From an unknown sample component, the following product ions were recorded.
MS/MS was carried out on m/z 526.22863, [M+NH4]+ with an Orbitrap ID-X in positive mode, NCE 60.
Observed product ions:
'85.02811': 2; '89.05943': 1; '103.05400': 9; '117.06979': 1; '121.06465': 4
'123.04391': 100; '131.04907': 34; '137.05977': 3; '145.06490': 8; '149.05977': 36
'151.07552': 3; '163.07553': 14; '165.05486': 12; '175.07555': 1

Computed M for [M+NH4]+: 526.22863 - 18.0338 = 508.1948
Formula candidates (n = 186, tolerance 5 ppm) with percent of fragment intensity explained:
C20H29N8O6P +0.1 ppm, 100%
C25H32O11 +0.7 ppm, 100%
C26H36O6S2 -1.0 ppm, 100%
Candidate C25H32O11 preferred (+0.7 ppm, RDBE 10); candidates such as C26H36O6S2 achieve the same coverage only with more heteroatom kinds.
Explaining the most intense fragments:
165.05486 C9H9O3+, loss of C16H27NO8
163.07553 C10H11O2+, loss of C15H25NO9
149.05977 C9H9O2+, loss of C16H27NO9
145.06490 C10H9O+, loss of C15H27NO10
131.04907 C9H7O+, loss of C16H29NO10
123.04391 C7H7O2+, loss of C18H29NO9
121.06465 C8H9O+, loss of C17H27NO10
103.05400 C8H7+, loss of C17H29NO11
Substructure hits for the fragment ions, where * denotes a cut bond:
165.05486 *C(=O)CCc1ccc(O)c(O)c1
Natural-product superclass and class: Shikimates and Phenylpropanoids > Diarylheptanoids
Which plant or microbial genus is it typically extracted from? Alnus
Compound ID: Hirsutanonol5-O-glucoside; molecular formula C25H32O11; SMILES O=C(CCc1ccc(O)c(O)c1)CC(CCc1ccc(O)c(O)c1)OC1OC(CO)C(O)C(O)C1O
